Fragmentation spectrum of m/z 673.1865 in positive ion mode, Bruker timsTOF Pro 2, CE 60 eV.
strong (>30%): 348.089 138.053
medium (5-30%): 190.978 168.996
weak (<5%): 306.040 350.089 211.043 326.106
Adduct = [2M+Na]+
Formula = C15H19NO5S
Smiles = CC(C)S(=O)(=O)c1ccccc1C(=O)N1CCC(C(=O)O)C1
